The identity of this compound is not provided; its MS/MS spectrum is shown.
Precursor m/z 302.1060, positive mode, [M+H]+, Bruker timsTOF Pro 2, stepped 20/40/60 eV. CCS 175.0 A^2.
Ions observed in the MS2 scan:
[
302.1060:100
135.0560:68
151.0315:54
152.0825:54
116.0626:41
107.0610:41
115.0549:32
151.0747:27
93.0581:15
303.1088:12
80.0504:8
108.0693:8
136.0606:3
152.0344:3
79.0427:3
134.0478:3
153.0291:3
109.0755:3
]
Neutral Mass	301.0982
Precursor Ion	C16H17ClN3O+
Fragments	152.0825 C7H10N3O+, 151.0315 C9H8Cl+, 135.0560 C7H7N2O+
Formula	C16H16ClN3O
Rdbe	10
Groups	urea; benzene ring; pyridine; aryl chloride
Smiles	O=C(NCc1ccncc1)NC1CCc2cc(Cl)ccc21
Name	3-(5-chloro-2,3-dihydro-1H-inden-1-yl)-1-[(pyridin-4-yl)methyl]urea
